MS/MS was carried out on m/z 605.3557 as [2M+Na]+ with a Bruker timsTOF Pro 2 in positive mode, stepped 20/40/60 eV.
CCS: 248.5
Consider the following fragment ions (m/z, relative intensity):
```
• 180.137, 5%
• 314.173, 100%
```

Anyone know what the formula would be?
C17H25NO3
Structure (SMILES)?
O=C(Cc1ccccc1O)N(CCO)CC1CCCCC1
